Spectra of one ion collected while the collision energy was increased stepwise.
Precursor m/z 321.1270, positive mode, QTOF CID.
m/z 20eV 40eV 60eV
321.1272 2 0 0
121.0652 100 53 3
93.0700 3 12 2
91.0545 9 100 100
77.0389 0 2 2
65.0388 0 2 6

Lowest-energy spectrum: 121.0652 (C8H9O+) on top. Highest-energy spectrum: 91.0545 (C7H7+) on top.
{"adduct": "[M+H]+", "fragments": "121.0652 C8H9O+; 93.0700 C7H9+; 91.0545 C7H7+", "formula": "C16H20N2O3S", "smiles": "CNS(=O)(=O)c1cccc(CNCc2ccccc2OC)c1"}
